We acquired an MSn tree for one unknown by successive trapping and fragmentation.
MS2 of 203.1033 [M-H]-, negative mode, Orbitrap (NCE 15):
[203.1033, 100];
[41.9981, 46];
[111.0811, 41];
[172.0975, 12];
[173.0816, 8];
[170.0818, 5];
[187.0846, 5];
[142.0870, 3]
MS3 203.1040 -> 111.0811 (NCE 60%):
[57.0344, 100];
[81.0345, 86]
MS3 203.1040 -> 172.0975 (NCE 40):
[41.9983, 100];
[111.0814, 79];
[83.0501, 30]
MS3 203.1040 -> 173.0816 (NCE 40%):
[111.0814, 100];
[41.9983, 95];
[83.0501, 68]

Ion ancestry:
C8H15N2O4- -(CH4N2O3)-> C7H11O-
C8H15N2O4- -(HNO)-> C8H14NO3-
C8H15N2O4- -(H2N2)-> C8H13O4-
Question: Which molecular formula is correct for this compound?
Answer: C8H16N2O4
Question: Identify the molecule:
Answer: Suberohydroxamic acid
Question: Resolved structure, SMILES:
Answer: O=C(CCCCCCC(=O)NO)NO
